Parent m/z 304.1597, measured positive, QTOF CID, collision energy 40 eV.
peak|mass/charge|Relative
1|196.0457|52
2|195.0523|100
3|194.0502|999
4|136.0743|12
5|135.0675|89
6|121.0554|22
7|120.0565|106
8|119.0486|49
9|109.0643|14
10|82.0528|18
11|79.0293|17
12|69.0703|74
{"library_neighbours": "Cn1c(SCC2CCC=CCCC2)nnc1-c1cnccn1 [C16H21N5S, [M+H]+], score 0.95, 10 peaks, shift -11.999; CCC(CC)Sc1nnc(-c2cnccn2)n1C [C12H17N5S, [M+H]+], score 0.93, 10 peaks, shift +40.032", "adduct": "[M+H]+", "formula": "C15H21N5S", "fragments": "194.0502 C7H8N5S+; 69.0703 C5H9+", "name": "2-{5-[(cycloheptylmethyl)sulfanyl]-4-methyl-4H-1,2,4-triazol-3-yl}pyrazine", "smiles": "Cn1c(SCC2CCCCCC2)nnc1-c1cnccn1"}
